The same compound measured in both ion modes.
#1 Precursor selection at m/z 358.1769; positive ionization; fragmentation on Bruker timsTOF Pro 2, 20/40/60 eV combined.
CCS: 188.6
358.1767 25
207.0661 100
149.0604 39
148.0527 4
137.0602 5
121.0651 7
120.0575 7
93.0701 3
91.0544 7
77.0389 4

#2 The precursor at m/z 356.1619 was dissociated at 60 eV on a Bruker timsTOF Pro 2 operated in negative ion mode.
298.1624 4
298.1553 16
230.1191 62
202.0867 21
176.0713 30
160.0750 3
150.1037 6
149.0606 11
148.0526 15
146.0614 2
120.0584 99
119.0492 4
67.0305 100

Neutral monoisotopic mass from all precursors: 357.1696 from 358.1769 as [M+H]+, 357.1692 from 356.1619 as [M-H]-.
Question: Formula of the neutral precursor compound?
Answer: C19H23N3O4
Question: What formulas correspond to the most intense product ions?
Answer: from the [M-H]- precursor, 230.1191 C14H16NO2-; 202.0867 C12H12NO2-; 176.0713 C10H10NO2-; 120.0584 C6H6N3-; 67.0305 C3H3N2-
Question: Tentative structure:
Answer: Cc1cc(C(=O)N2CCCC(n3cccn3)C2)cc(C)c1OCC(=O)O
